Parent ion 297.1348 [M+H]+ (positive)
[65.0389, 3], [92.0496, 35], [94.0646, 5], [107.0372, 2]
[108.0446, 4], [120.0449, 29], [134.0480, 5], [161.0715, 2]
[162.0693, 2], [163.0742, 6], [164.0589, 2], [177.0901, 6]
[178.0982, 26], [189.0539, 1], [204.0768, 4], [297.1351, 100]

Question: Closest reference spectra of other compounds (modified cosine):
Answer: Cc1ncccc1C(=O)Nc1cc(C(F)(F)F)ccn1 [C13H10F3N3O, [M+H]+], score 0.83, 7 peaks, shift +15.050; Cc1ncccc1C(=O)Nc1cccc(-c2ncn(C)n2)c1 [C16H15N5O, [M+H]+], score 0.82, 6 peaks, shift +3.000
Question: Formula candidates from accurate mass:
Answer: C16H16N4O2 (+0.7 ppm), C9H13FN10O (+5.9 ppm), C12H22ClFN2O3 (-9.4 ppm); 30 CHNOPSFCl formulas within 10 ppm
Question: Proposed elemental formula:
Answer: C16H16N4O2
Question: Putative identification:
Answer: N-[2-(dimethylamino)-1,3-benzoxazol-5-yl]-2-methylpyridine-3-carboxamide
Question: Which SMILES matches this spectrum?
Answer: O=C(Nc1ccc2oc(N(C)C)nc2c1)c1cccnc1C
Question: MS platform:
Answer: Bruker timsTOF Pro 2
Question: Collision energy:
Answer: stepped 20/40/60 eV
Question: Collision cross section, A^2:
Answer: 176.4
